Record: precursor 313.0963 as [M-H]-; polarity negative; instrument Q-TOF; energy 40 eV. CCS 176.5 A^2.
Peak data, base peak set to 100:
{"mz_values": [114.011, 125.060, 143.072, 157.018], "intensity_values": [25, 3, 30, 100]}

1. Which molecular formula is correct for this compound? C14H19ClN2O4
2. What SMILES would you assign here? Cn1cc(Cl)cc1C(=O)NCC(C(=O)O)C1CCOCC1
